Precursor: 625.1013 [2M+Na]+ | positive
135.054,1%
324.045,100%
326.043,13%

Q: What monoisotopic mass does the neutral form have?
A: 301.0555
Q: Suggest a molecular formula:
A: C11H15N3O3S2
Q: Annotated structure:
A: Cc1ccsc1S(=O)(=O)N1CC(N2CCNC2=O)C1
Q: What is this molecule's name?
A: 1-{1-[(3-methylthiophen-2-yl)sulfonyl]azetidin-3-yl}imidazolidin-2-one
Q: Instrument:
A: Bruker timsTOF Pro 2
Q: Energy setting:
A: 60 eV
Q: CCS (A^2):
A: 236.8
